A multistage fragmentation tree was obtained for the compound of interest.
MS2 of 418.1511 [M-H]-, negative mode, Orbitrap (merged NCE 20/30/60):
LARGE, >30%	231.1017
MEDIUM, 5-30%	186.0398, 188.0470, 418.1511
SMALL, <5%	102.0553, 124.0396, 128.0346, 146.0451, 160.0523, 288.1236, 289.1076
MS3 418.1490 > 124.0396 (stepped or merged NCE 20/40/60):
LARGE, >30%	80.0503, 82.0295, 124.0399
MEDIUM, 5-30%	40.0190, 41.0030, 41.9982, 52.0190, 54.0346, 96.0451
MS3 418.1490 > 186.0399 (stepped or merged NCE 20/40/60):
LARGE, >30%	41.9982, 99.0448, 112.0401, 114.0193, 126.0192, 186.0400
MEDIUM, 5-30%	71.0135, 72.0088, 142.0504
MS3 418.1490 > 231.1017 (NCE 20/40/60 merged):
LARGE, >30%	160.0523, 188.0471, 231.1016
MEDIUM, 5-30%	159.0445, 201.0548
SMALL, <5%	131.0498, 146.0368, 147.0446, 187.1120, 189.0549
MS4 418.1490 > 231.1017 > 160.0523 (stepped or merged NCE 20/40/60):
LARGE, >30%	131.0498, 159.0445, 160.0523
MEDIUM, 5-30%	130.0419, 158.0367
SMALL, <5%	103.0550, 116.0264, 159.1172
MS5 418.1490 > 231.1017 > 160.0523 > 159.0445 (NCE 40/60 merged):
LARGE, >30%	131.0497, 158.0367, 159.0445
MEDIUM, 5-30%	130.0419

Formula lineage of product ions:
C21H24NO8- -(C15H18O6)-> C6H6NO2-
C21H24NO8- -(C14H16O3)-> C7H8NO5-
C21H24NO8- -(C7H9NO5)-> C14H15O3- -(C4H7O)-> C10H8O2- -(H)-> C10H7O2-
1. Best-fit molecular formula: C21H25NO8
2. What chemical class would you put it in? Amino acids, peptides, and analogues
3. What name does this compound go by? EiM07-16978
4. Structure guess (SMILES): CCCCc1cc(=O)oc2c(C)c(OCC(=O)NC(CCC(=O)O)C(=O)O)ccc12
